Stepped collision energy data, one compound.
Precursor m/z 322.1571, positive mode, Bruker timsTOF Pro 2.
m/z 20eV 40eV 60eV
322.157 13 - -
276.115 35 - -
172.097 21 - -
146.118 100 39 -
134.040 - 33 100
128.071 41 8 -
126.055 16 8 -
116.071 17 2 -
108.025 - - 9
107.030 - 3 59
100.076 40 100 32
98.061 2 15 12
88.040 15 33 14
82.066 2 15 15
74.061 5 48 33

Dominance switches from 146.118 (C7H16NO2+) to 134.040 (C8H5FN+) across the collision energy range.
{"adduct": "[M+H]+", "fragments": "276.115 C14H15FN3O2+; 172.097 C8H14NO3+; 146.118 C7H16NO2+; 134.040 C8H5FN+; 128.071 C6H10NO2+; 126.055 C6H8NO2+; 116.071 C5H10NO2+; 107.030 C7H4F+", "formula": "C16H20FN3O3", "smiles": "C1C(COCC)OCCN1C(=O)NCc1ccc(C#N)c(F)c1"}
